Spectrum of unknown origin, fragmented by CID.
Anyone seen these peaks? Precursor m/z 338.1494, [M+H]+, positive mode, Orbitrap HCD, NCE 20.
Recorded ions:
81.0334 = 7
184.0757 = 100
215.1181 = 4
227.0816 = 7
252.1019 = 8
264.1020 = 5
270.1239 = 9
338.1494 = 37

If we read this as [M+H]+, the neutral should be 338.1494 - 1.0073 = 337.1421 Da.
At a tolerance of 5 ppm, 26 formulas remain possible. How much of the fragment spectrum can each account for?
C9H17F2N9O3 -0.4 ppm, 100%
C14H20ClN7O +1.0 ppm, 100%
C19H19N3O3 -1.5 ppm, 100%
Candidate C19H19N3O3 preferred (-1.5 ppm, RDBE 12); candidates such as C9H17F2N9O3 achieve the same coverage only with more heteroatom kinds.
Identify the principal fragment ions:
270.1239 C15H16N3O2+, loss of C4H4O
227.0816 C13H11N2O2+, loss of C6H9NO
215.1181 C13H15N2O+, loss of C6H5NO2
184.0757 C12H10NO+, loss of C7H10N2O2
81.0334 C5H5O+, loss of C14H15N3O2
Matched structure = 3-[(FURAN-2-YL)METHYL]-1-METHYL-1-[(2-PHENOXYPYRIDIN-3-YL)METHYL]UREA, C19H19N3O3, CN(Cc1cccnc1Oc1ccccc1)C(=O)NCc1ccco1
